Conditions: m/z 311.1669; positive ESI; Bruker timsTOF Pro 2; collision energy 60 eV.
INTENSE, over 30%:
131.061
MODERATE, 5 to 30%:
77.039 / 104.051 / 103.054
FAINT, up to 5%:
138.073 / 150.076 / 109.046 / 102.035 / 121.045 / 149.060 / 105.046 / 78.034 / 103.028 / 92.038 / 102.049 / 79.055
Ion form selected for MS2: [M+H]+. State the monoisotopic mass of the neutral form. 310.1594. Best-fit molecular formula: C18H19FN4. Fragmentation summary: 138.073 C8H9FN+; 131.061 C8H7N2+; 104.051 C7H6N+; 103.054 C8H7+; 77.039 C6H5+. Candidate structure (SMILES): Fc1cccc(C2CNCCN2Cc2ccc3cn[nH]c3c2)c1.
